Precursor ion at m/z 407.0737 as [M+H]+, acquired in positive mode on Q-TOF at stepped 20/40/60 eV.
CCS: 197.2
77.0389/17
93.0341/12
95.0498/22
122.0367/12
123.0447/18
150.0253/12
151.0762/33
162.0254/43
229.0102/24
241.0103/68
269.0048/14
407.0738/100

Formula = C18H18N2O5S2
Precursor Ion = C18H19N2O5S2+
Groups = amide; sulfone; benzene ring; thiazole
Smiles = c1(S(C)(=O)=O)ccc2nc(NC(=O)COc3ccccc3OCC)sc2c1
